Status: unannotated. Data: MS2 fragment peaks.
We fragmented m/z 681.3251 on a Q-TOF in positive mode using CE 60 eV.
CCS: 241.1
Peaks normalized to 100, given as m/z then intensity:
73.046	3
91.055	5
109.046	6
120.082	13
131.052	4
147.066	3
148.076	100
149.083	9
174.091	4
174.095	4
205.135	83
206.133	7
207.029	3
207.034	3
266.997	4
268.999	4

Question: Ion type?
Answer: [2M+H]+
Question: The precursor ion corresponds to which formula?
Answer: C40H43F2N4O4+
Question: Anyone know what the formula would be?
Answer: C20H21FN2O2
Question: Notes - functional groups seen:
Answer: amide; benzene ring; aryl fluoride
Question: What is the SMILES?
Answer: CNC(=O)c1ccc(CN(C(=O)Cc2ccccc2F)C2CC2)cc1
